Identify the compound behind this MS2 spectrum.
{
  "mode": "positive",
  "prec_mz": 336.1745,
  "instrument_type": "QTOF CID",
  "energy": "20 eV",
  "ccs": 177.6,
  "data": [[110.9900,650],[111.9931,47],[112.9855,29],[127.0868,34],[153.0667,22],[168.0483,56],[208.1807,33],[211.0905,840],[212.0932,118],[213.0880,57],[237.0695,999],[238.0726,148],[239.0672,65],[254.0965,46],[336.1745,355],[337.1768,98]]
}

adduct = [M+H]+
formula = C17H25N3O2S
smiles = CCCC1CC1NC(=O)N1CCCN(C(=O)c2cccs2)CC1
